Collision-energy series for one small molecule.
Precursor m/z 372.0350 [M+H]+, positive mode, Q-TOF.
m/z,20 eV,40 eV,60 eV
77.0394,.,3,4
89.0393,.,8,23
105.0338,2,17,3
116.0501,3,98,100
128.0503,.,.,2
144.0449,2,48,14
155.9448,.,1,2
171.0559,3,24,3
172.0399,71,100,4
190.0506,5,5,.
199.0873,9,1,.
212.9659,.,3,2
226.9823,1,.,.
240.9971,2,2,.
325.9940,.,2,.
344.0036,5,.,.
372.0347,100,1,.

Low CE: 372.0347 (C17H15BrN3O2+) most intense. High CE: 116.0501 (C8H6N+) most intense.
FRAGMENTS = 172.0399 C10H6NO2+, 171.0559 C10H7N2O+, 144.0449 C9H6NO+, 116.0501 C8H6N+
FORMULA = C17H14BrN3O2
SMILES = CCN(C(=O)c1coc(-c2ccccc2)n1)c1ccc(Br)cn1
NAME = N-(5-bromopyridin-2-yl)-N-ethyl-2-phenyl-1,3-oxazole-4-carboxamide
